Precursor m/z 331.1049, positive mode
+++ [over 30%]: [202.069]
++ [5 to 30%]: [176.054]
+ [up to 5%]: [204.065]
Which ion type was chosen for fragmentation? [M+H]+. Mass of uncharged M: 330.0973. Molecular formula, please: C16H18N4S2. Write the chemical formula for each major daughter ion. 202.069 C12H12NS+, 176.054 C10H10NS+. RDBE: 10. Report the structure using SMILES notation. Cc1nnc(CNC(C)c2sc(-c3ccccc3)nc2C)s1. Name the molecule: [(5-methyl-1,3,4-thiadiazol-2-yl)methyl][1-(4-methyl-2-phenyl-1,3-thiazol-5-yl)ethyl]amine. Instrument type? Bruker timsTOF Pro 2. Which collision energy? 20 eV. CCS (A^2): 172.7.
